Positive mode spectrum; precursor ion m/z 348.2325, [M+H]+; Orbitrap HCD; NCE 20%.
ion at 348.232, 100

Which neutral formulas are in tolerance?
C16H31ClFN5 (+0.1 ppm), C24H29NO (+0.9 ppm), C14H27F2N7O (+2.0 ppm), C21H30FNO2 (-2.4 ppm), C19H29F4N (+4.6 ppm); 9 CHNOPSFCl formulas within 5 ppm
Elemental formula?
C24H29NO
